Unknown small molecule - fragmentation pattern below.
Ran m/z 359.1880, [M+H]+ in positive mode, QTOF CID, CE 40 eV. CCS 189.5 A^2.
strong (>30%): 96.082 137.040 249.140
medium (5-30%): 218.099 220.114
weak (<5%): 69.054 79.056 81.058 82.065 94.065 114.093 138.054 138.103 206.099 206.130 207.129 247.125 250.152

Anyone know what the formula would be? C19H23FN4O2. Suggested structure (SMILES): Cc1ccc(F)c(C(=O)NC2CCCN(Cc3noc(C4CC4)n3)C2)c1. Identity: N-{1-[(5-cyclopropyl-1,2,4-oxadiazol-3-yl)methyl]piperidin-3-yl}-2-fluoro-5-methylbenzamide.
